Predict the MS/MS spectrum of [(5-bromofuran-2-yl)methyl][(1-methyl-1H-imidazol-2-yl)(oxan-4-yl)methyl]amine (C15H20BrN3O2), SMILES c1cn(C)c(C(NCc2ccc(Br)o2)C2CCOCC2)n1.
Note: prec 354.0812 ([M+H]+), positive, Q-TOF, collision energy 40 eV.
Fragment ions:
83.061 13
95.061 8
96.069 8
130.950 16
133.077 4
134.085 3
147.093 7
149.108 100
151.124 8
158.945 29
161.108 29
179.119 59
Collision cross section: 168.6
